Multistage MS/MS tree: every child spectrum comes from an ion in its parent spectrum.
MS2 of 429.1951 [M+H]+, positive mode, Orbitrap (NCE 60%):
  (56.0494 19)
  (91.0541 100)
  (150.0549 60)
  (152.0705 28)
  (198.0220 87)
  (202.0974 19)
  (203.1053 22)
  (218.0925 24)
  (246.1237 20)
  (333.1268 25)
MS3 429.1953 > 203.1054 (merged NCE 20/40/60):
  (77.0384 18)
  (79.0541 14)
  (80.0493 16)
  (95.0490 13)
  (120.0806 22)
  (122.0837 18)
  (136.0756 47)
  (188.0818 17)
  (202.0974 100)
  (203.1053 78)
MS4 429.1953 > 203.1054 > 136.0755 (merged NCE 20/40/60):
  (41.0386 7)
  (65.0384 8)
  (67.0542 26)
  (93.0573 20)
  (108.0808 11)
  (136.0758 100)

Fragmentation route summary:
C22H29N4O3S+ -(C11H16NO2S)-> C11H13N3O+
{"formula": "C22H28N4O3S", "smiles": "CCN(Cc1ccccc1)S(=O)(=O)c1c(C)c(-c2nnc(C3CCC3)o2)n(C)c1C"}
